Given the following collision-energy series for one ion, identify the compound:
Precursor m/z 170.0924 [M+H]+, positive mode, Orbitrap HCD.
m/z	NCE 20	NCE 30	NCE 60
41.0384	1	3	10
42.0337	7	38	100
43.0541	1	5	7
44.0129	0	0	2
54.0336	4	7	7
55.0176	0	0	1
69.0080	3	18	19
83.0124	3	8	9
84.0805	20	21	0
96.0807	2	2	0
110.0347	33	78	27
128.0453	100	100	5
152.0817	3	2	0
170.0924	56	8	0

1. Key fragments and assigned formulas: 128.0453 C4H6N3O2+; 110.0347 C4H4N3O+
2. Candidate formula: C7H11N3O2
3. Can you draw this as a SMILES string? Cc1c(C(=O)O)nnn1C(C)C
